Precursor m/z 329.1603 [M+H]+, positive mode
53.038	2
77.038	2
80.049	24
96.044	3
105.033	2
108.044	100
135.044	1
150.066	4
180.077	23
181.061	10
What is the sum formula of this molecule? C17H20N4O3. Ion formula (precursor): C17H21N4O3+. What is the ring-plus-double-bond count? 10. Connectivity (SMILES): CC(C)Oc1ncccc1CNC(=O)c1cc2c(nn1)CCOC2. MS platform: Orbitrap ID-X. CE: NCE 60%.
